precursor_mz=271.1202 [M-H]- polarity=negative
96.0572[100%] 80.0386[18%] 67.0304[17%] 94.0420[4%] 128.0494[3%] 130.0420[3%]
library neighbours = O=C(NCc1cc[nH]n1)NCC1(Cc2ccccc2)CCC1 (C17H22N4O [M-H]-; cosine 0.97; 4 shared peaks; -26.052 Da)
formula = C14H16N4O2
fragments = 96.0572 C4H6N3-; 80.0386 C4H4N2-; 67.0304 C3H3N2-
groups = alcohol, urea, benzene ring, pyrazole
name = 3-[(1R,2S)-2-hydroxy-2,3-dihydro-1H-inden-1-yl]-1-[(1H-pyrazol-3-yl)methyl]urea
smiles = c1cccc2c1CC(O)C2NC(=O)NCc1cc[nH]n1
instrument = Bruker timsTOF Pro 2
collision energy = 60 eV
ccs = 175.6
